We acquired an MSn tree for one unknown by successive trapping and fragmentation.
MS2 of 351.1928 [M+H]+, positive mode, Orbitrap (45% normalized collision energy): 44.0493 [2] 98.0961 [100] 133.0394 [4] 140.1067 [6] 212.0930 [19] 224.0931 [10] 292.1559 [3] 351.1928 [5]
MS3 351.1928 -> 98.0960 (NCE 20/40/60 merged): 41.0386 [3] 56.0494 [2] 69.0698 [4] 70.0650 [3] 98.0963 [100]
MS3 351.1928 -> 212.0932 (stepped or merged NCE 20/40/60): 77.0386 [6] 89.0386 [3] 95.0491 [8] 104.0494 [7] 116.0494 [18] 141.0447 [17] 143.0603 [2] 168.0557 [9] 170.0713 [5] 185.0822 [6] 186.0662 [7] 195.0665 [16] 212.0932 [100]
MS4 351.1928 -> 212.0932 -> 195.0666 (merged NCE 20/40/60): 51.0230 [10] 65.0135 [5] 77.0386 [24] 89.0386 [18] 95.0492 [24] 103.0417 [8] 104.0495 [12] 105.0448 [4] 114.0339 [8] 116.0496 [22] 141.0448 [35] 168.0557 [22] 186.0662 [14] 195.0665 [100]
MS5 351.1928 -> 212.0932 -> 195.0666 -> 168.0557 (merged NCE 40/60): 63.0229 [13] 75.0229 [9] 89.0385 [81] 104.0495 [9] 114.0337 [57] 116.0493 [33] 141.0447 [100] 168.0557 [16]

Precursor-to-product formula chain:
C19H23N6O+ -(C13H11N5O)-> C6H12N+
C19H23N6O+ -(C8H13NO)-> C11H10N5+ -(H3N)-> C11H7N4+ -(CHN)-> C10H6N3+
So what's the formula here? C19H22N6O
2D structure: CC(=O)N1CCC(CNc2ncnc3c2ncn3-c2ccccc2)CC1
